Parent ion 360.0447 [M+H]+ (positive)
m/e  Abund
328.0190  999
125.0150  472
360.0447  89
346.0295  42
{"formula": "C18H14ClNO3S", "neutral_losses": "CH4O (methanol) to 328.0190", "diagnostic_ions": "125.0150 = chlorobenzyl", "smiles": "COC(=O)C1C(=O)c2ccccc2N=C1SCc1ccccc1Cl", "instrument": "Orbitrap ID-X", "collision_energy": "NCE 20%"}
